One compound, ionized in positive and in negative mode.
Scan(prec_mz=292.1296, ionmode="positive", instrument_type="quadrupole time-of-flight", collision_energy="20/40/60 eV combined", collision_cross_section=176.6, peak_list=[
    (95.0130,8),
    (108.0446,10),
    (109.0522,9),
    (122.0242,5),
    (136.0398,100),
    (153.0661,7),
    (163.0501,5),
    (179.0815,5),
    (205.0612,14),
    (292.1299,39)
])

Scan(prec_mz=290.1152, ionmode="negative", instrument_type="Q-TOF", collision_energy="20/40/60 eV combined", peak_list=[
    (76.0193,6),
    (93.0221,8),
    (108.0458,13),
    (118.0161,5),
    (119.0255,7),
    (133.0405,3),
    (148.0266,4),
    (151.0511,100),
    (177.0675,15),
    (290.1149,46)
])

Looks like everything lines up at 291.1223 from 292.1296 as [M+H]+; 291.1225 from 290.1152 as [M-H]- neutral.
What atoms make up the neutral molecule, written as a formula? C14H17N3O4. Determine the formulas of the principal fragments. from the [M+H]+ precursor, 205.0612 C10H9N2O3+, 136.0398 C7H6NO2+, 109.0522 C6H7NO+, 108.0446 C6H6NO+, 95.0130 C5H3O2+. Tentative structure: COc1ccc(C(=O)NC2CC(=O)N(C(C)C)C2=O)cn1.
